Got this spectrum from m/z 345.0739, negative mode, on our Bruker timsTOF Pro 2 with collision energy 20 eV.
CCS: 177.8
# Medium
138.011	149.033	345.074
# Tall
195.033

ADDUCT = [M-H]-
NEUTRAL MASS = 346.0808
PRECURSOR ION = C14H13ClF3N4O-
FRAGMENTS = 195.033 C9H8ClN2O-; 149.033 C5H4F3N2-
FORMULA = C14H14ClF3N4O
GROUPS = amide; aniline nitrogen; benzene ring; pyrazole; trifluoromethyl; aryl chloride
SMILES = CNC(=O)c1ccc(Cl)c(NCc2cc(C(F)(F)F)nn2C)c1
